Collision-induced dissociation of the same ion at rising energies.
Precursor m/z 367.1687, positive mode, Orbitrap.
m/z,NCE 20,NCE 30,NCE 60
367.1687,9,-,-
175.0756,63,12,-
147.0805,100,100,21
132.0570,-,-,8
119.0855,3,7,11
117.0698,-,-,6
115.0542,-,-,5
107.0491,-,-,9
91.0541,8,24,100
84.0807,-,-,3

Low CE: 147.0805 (C10H11O+) most intense. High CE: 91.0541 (C7H7+) most intense.
- What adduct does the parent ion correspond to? [M+H]+
- Top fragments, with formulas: 175.0756 C11H11O2+, 147.0805 C10H11O+, 119.0855 C9H11+, 91.0541 C7H7+
- Top-ranked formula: C18H26N2O4S
- SMILES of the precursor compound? CCS(=O)(=O)N1CCC(NC(=O)C2(c3ccccc3OC)CC2)CC1
